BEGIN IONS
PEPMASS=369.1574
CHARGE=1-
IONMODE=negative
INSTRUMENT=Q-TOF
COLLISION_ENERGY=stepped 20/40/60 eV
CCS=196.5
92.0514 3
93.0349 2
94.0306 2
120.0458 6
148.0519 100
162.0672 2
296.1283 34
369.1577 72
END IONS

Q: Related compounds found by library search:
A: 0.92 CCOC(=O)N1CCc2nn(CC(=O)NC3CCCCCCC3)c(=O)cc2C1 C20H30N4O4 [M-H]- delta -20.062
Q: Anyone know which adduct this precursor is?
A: [M-H]-
Q: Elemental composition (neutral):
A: C19H22N4O4
Q: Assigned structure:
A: C(=O)(Cn1nc2c(cc1=O)CN(C(=O)OCC)CC2)NCc1ccccc1
